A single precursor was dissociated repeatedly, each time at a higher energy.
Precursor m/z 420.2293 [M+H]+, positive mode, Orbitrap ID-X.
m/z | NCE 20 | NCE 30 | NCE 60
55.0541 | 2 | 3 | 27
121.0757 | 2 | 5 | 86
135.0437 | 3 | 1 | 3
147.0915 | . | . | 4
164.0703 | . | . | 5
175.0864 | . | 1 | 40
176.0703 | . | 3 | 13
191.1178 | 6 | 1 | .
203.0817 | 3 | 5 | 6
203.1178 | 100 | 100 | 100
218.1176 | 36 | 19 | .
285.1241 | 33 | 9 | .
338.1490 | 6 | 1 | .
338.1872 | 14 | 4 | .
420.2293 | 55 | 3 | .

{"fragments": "338.1872 C20H24N3O2+; 285.1241 C16H17N2O3+; 218.1176 C13H16NO2+; 203.1178 C12H15N2O+; 176.0703 C10H10NO2+; 175.0864 C10H11N2O+; 121.0757 C7H9N2+; 55.0541 C4H7+", "formula": "C25H29N3O3", "name": "1-(3-CYCLOBUTANEAMIDOPHENYL)-5-OXO-N-[4-(PROPAN-2-YL)PHENYL]PYRROLIDINE-3-CARBOXAMIDE", "smiles": "CC(C)c1ccc(NC(=O)C2CC(=O)N(c3cccc(NC(=O)C4CCC4)c3)C2)cc1"}
